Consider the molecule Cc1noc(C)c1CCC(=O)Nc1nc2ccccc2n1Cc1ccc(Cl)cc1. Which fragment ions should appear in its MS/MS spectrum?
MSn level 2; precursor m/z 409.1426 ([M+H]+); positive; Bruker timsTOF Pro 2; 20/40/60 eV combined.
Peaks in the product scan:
tall [over 30%]: [125.0158, 409.1436]
medium [5 to 30%]: [89.0390, 258.0797]
short [up to 5%]: [98.9996, 146.0720]
CCS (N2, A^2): 190.7
